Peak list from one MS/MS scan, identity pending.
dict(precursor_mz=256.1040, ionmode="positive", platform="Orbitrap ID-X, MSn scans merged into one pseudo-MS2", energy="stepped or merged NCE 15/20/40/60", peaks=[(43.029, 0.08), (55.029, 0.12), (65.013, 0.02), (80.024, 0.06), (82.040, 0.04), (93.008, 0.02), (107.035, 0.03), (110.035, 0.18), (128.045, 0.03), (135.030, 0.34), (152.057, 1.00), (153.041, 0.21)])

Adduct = [M+H]+
Neutral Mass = 255.0968
Precursor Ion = C9H14N5O4+
Fragments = 152.057 C5H6N5O+, 135.030 C5H3N4O+, 107.035 C4H3N4+
Diagnostic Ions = 152.057 = protonated guanine
Formula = C9H13N5O4
Rdbe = 6
Class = Imidazopyrimidines / Purines and purine derivatives
Np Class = Alkaloids; Pseudoalkaloids
Groups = alcohol; imidazole; pyrimidine
Smiles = Nc1nc(=O)c2ncn(COC(CO)CO)c2[nH]1
Name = Ganciclovir
Reported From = Homo sapiens, Acremonium persicinum
